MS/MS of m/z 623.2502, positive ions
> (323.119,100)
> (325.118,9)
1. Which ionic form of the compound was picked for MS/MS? [2M+Na]+
2. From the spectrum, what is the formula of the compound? C17H20N2OS
3. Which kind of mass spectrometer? Bruker timsTOF Pro 2
4. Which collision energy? 40 eV
5. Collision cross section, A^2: 258.7
